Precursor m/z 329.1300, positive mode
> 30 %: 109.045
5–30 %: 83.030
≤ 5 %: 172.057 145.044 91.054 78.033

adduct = [M+H]+
formula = C18H17FN2O3
precursor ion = C18H18FN2O3+
fragments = 109.045 C7H6F+
rdbe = 11
smiles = O=C(O)c1cc(C(=O)N(Cc2ccccc2F)CC2CC2)ccn1
instrument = Bruker timsTOF Pro 2
collision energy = 60 eV
ccs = 176.5
